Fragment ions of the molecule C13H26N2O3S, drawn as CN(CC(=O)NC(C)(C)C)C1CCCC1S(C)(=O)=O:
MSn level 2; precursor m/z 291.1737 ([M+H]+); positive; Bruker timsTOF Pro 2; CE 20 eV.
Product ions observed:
190.090:999[C8H16NO2S+] 192.087:54 235.111:263[C9H19N2O3S+] 291.174:668[C13H27N2O3S+]
Ion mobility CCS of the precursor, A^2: 169.5
